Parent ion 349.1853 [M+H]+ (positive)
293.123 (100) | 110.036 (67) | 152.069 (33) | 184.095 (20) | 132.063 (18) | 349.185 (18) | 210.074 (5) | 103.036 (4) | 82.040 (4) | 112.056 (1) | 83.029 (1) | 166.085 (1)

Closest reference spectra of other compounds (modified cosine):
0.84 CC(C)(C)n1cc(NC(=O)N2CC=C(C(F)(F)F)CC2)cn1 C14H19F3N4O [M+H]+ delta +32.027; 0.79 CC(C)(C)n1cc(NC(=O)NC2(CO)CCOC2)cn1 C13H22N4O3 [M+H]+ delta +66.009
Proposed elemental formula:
C15H23F3N4O2
Give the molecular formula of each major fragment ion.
293.123 C11H16F3N4O2+, 210.074 C8H11F3NO2+, 184.095 C7H13F3NO+, 152.069 C6H9F3N+, 132.063 C6H8F2N+, 103.036 C5H5F2+, 82.040 C3H4N3+
Top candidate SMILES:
COC1(C(F)(F)F)CCN(C(=O)Nc2cnn(C(C)(C)C)c2)CC1
Identify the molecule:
N-(1-tert-butyl-1H-pyrazol-4-yl)-4-methoxy-4-(trifluoromethyl)piperidine-1-carboxamide
Instrument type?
Bruker timsTOF Pro 2
Collision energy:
stepped 20/40/60 eV
CCS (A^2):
187.2
